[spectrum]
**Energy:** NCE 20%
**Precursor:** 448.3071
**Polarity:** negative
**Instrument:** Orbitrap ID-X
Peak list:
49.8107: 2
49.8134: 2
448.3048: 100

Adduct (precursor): [M-H]-. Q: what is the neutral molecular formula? C26H43NO5.
